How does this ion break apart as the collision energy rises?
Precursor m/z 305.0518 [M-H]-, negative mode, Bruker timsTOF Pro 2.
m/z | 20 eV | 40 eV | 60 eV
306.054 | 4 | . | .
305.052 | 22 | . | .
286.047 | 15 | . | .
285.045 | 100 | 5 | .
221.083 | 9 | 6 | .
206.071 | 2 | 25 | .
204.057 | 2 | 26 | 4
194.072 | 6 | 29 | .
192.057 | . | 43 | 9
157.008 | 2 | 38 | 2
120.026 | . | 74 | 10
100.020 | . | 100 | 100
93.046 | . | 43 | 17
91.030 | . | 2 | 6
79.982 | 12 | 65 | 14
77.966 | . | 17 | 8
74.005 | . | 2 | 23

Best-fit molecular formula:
C13H11FN4O2S
Structural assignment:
N#Cc1ccc(CNc2ncccc2S(N)(=O)=O)c(F)c1
